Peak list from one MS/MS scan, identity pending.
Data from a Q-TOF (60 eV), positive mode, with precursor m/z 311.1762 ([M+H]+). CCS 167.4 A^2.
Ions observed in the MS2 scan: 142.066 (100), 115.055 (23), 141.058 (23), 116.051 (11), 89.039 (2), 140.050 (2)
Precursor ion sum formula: C19H23N2O2+. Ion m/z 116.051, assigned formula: C8H6N+. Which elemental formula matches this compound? C19H22N2O2. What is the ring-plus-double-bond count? 10. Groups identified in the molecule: carboxylic acid, tertiary amine, benzene ring, pyridine, pyrrolidine. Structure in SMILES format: c1cnc2c(CN3C(C(=O)O)CC4CCCCC43)cccc2c1.
